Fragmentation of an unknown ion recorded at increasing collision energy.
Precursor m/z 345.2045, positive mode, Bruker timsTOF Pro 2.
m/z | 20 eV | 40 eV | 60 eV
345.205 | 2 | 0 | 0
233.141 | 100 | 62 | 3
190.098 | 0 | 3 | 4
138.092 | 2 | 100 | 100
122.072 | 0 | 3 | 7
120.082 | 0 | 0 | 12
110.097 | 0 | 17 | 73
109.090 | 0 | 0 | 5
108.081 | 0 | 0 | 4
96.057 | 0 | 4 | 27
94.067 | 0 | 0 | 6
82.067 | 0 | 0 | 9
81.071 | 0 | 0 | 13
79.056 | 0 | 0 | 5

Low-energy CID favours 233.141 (C12H17N4O+), whereas high-energy CID favours 138.092 (C8H12NO+).
Selected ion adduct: [M+H]+
Which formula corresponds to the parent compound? C17H24N6O2
Structure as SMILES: CCCc1noc(C(C)N2CCC(C(=O)Nc3ncccn3)CC2)n1
